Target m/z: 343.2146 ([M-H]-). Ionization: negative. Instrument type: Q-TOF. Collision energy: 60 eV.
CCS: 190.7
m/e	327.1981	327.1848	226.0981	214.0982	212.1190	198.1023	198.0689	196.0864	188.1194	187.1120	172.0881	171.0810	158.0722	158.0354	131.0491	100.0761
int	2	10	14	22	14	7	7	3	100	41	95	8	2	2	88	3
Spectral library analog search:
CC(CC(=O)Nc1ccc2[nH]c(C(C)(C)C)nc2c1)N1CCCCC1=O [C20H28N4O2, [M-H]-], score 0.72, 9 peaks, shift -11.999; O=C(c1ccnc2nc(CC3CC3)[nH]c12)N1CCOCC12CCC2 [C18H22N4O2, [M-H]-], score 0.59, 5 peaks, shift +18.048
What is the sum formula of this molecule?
C19H28N4O2
Please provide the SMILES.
CC(C)(C)C(=O)NCCC(=O)Nc1ccc2[nH]c(C(C)(C)C)nc2c1
